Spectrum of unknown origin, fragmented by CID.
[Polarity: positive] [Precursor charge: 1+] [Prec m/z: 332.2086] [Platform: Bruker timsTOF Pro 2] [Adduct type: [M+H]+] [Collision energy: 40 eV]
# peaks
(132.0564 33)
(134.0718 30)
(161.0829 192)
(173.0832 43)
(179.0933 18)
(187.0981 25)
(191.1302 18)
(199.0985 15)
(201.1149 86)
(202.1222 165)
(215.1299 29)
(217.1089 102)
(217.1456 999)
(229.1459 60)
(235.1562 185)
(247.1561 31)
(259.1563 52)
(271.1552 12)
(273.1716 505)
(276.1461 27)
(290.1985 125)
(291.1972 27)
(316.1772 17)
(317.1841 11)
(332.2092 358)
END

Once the [M+H]+ adduct is accounted for, M = 332.2086 - 1.0073 = 331.2013 Da.
Searched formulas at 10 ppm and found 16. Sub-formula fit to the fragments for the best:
C17H25N5O2 +1.5 ppm, 100%
C15H30N3O3P -3.5 ppm, 92%
C16H30ClN3O2 -4.0 ppm, 92%
The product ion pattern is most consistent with C17H25N5O2 (mass error +1.5 ppm, RDBE 8).
Which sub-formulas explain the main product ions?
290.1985 C15H24N5O+, loss of ketene (C2H2O)
273.1716 C15H21N4O+, loss of C2H5NO
259.1563 C14H19N4O+, loss of C3H7NO
235.1562 C12H19N4O+, loss of C5H7NO
229.1459 C13H17N4+, loss of C4H9NO2
217.1456 C12H17N4+, loss of C5H9NO2
217.1089 C11H13N4O+, loss of C6H13NO
201.1149 C11H13N4+, loss of C6H13NO2
161.0829 C8H9N4+, loss of C9H17NO2
Putative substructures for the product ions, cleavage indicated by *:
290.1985 *NCC1CN(c2nccn3nc(C(C)(C)C)cc23)CCO1
273.1716 *CC1CN(c2nccn3nc(C(C)(C)C)cc23)CCO1
259.1563 *C1CN(c2nccn3nc(C(C)(C)C)cc23)CCO1
235.1562 *OCCN(*)c1nccn2nc(C(C)(C)C)cc12
The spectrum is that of N-[(4-{2-tert-butylpyrazolo[1,5-a]pyrazin-4-yl}morpholin-2-yl)methyl]acetamide, C17H25N5O2, SMILES CC(=O)NCC1CN(c2nccn3nc(C(C)(C)C)cc23)CCO1.
